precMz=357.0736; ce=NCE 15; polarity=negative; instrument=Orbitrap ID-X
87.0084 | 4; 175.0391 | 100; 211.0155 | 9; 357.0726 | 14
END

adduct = [M+Cl]-
formula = C16H18O7
class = Coumarins and derivatives / Coumarin glycosides
groups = alcohol, glycoside, benzene ring
smiles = c1(=O)cc(C)c2ccc(OC3OC(C)C(O)C(O)C3O)cc2o1
